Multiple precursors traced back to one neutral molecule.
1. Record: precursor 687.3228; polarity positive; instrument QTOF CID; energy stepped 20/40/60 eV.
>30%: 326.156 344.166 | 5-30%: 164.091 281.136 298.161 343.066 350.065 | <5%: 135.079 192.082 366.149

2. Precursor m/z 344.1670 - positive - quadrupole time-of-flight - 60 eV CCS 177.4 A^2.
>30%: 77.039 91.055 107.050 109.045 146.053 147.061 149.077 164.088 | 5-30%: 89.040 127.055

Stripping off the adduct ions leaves 343.1578 from 687.3228 as [2M+H]+; 343.1597 from 344.1670 as [M+H]+.
formula: C20H22FNO3
fragments: from the [M+H]+ precursor, 164.088 C10H11FN+; 149.077 C10H10F+; 147.061 C10H8F+; 146.053 C10H7F+; 109.045 C7H6F+
smiles: CC(Oc1cccc(CO)c1)C(=O)N1CCCC1c1cccc(F)c1
